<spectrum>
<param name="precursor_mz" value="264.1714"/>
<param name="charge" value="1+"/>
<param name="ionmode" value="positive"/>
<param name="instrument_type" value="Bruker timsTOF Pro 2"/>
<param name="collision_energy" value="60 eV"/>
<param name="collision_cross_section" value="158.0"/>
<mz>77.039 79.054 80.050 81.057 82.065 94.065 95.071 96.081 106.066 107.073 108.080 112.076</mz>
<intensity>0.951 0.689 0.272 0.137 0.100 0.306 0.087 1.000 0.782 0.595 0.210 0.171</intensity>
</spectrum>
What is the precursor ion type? [M+H]+. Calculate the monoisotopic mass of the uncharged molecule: 263.1634. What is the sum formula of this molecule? C14H21N3O2. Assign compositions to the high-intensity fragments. 112.076 C6H10NO+, 107.073 C7H9N+, 106.066 C7H8N+, 96.081 C6H10N+, 94.065 C6H8N+, 80.050 C5H6N+, 79.054 C6H7+, 77.039 C6H5+. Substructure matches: amide; alcohol; tertiary amine; pyridine; piperidine. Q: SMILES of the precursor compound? Cc1cccc(CN2CCCC(O)(CC(N)=O)C2)n1. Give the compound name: 2-{3-hydroxy-1-[(6-methylpyridin-2-yl)methyl]piperidin-3-yl}acetamide.
